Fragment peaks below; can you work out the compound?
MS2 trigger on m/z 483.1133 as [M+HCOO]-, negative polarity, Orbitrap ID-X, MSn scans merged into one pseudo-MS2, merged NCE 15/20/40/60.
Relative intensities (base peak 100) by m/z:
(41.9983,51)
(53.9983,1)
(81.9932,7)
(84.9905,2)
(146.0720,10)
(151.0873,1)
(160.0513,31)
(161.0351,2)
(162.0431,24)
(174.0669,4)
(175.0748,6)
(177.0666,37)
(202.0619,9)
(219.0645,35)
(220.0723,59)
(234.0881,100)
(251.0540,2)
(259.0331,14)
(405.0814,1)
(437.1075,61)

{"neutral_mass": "438.1151", "precursor_ion": "C20H18F3N4O7-", "fragments": "437.1075 C19H16F3N4O5-, 234.0881 C11H12N3O3-, 220.0723 C10H10N3O3-", "neutral_losses": "CH2O2 (formic acid from the adduct) to 437.1075", "diagnostic_ions": "41.9983 = cyanate", "formula": "C19H17F3N4O5", "rdbe": "12", "groups": "amide; methoxy; benzene ring; pyridine; pyrimidine; trifluoromethyl", "smiles": "COc1c(C)cnc2c1c(=O)n(CC(=O)Nc1ccc(OC(F)(F)F)cc1)c(=O)n2C"}
